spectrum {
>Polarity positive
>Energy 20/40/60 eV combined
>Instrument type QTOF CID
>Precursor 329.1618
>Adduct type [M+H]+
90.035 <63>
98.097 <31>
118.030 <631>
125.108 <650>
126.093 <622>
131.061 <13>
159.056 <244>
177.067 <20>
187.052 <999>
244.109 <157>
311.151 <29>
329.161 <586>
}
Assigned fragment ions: 187.052 C10H7N2O2+, 126.093 C7H12NO+, 125.108 C7H13N2+
Which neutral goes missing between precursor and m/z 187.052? C7H14N2O
Which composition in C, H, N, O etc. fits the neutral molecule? C17H20N4O3
Groups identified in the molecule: amide, lactam, benzene ring, pyrimidine
Structure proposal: Cc1nc2cc(C(=O)NC(C)CN3CCCC3=O)ccc2c(=O)[nH]1
